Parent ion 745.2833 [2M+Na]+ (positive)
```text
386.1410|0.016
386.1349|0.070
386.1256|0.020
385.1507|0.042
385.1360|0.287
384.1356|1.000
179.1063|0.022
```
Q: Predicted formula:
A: C18H23N3O3S
Q: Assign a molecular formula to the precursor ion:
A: C36H46N6NaO6S2+
Q: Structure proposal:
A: CCOc1ccc(C(C)NC(=O)C(C)Sc2ncccn2)cc1OC
Q: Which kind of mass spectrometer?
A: Bruker timsTOF Pro 2
Q: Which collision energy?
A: 40 eV
Q: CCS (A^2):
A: 261.3
